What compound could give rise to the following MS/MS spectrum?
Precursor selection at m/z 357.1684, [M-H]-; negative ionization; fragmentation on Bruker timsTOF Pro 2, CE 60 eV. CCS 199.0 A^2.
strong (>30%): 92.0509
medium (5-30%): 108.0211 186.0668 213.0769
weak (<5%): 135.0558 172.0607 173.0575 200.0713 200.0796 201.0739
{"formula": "C17H22N6O3", "smiles": "NC(=O)Nc1ccc(C(=O)Nc2cnn(CCN3CCOCC3)c2)cc1"}
